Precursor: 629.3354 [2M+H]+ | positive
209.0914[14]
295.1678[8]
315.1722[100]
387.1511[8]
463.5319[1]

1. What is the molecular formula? C18H22N2O3
2. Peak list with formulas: 315.1722 C18H23N2O3+; 209.0914 C10H13N2O3+
3. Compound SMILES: COc1cc(C(=O)N2CCC(c3cc(C)ccc3C)CC2)on1
4. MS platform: Bruker timsTOF Pro 2
5. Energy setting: stepped 20/40/60 eV
6. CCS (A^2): 251.0
